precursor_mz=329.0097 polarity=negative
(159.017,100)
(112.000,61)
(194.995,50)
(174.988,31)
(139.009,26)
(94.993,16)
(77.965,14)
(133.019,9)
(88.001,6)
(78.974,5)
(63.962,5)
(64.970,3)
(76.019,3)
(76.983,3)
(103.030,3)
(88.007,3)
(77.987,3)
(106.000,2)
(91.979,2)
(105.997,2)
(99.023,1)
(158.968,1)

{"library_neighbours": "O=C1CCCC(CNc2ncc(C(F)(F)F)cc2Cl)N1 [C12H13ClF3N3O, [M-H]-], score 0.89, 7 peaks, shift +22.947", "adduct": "[M-H]-", "formula": "C9H10ClF3N4O2S", "smiles": "NS(=O)(=O)NC1CN(c2ncc(C(F)(F)F)cc2Cl)C1", "instrument": "Bruker timsTOF Pro 2", "collision_energy": "60 eV", "ccs": "159.4"}
